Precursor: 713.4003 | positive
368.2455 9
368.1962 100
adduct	[2M+Na]+
formula	C19H27N3O3
rdbe	8
instrument	Bruker timsTOF Pro 2
collision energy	40 eV
ccs	260.3
